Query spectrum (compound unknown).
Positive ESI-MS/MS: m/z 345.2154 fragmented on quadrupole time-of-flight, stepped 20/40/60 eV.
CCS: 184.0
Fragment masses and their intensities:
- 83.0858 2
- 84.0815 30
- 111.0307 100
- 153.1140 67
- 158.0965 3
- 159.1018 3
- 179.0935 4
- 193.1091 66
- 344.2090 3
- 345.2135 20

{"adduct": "[M+H]+", "formula": "C16H24N8O", "smiles": "O=C(Nc1ncn(C2CCCCC2)n1)N1CCCC(n2cncn2)C1"}
